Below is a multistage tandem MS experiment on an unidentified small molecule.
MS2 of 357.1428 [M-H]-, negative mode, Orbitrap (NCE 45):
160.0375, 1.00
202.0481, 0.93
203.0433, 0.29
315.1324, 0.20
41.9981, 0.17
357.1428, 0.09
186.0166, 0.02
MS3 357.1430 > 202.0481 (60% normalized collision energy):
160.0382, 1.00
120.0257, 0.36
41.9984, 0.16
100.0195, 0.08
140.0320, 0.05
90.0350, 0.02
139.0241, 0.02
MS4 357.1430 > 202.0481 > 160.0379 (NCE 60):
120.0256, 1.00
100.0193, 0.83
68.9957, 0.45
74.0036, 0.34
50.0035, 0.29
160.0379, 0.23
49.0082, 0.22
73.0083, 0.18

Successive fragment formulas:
C17H20F3N2O3- -(C8H13NO2)-> C9H7F3NO- -(C2H2O)-> C7H5F3N-
FORMULA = C17H21F3N2O3
SMILES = CC(=O)Nc1cc(C(=O)NC2CCC(CO)CC2)cc(C(F)(F)F)c1
